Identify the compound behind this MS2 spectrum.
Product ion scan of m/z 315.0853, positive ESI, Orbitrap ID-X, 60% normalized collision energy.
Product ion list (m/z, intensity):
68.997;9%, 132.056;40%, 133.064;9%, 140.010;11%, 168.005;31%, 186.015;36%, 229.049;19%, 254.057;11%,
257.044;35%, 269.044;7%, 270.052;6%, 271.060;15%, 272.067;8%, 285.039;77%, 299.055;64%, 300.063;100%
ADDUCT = [M+H]+
PRECURSOR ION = C17H15O6+
FORMULA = C17H14O6
SMILES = COc1ccc(-c2coc3cc(O)c(OC)c(O)c3c2=O)cc1
NAME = Irisolidone
REPORTED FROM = Pueraria montana, Iris tingitana and 6 more
